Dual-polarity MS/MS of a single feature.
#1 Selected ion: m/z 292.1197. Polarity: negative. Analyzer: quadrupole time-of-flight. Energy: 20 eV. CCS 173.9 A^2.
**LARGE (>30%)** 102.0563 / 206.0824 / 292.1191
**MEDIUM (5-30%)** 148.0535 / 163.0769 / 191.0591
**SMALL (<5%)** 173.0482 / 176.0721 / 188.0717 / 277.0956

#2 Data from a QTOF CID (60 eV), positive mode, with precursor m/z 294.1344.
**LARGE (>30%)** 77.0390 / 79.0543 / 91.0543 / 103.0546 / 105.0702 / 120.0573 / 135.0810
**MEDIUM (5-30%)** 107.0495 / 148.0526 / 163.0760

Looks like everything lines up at 293.1270 from 292.1197 as [M-H]-, 293.1271 from 294.1344 as [M+H]+ neutral.
{"formula": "C15H19NO5", "fragments": "from the [M-H]- precursor, 206.0824 C11H12NO3-; 191.0591 C10H9NO3-; 163.0769 C10H11O2-; 148.0535 C9H8O2-; 102.0563 C4H8NO2-", "smiles": "COc1ccc2c(c1)CC(C(=O)NCC(C)C(=O)O)CO2"}
